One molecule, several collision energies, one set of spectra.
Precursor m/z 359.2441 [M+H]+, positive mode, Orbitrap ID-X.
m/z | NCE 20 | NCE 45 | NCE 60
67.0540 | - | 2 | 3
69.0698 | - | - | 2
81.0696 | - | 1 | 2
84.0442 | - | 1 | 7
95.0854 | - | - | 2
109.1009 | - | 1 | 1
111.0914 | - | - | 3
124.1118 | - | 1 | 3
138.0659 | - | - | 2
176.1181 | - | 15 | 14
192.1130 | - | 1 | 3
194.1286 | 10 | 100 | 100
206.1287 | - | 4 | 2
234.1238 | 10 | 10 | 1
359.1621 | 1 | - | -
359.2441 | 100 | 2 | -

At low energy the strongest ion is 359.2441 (C20H31N4O2+), but at high energy 194.1286 (C10H16N3O+) outgrows it.
What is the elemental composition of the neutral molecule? C20H30N4O2
Report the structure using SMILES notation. Cc1cc(=O)n(CC(=O)NCCC2=CCCCC2)c(N2CCCCC2)n1
What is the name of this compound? N-[2-(CYCLOHEX-1-EN-1-YL)ETHYL]-2-[4-METHYL-6-OXO-2-(PIPERIDIN-1-YL)-1,6-DIHYDROPYRIMIDIN-1-YL]ACETAMIDE
